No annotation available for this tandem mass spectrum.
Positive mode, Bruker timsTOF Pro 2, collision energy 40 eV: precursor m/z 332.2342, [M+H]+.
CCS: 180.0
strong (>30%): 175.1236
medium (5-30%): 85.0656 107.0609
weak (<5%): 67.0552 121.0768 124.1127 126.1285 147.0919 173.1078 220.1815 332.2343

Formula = C19H29N3O2
Smiles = CCN(CC1CCN(c2ccccn2)CC1)C(=O)C1CCCOC1
